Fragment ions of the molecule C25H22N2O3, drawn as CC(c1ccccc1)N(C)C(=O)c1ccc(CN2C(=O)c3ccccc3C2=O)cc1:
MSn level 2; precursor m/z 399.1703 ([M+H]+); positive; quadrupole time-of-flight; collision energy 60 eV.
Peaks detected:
dominant (30-100%):
105.0701,120.0812,160.0401
intermediate (5-30%):
77.0385,79.0541,103.0544,130.0294,133.0291
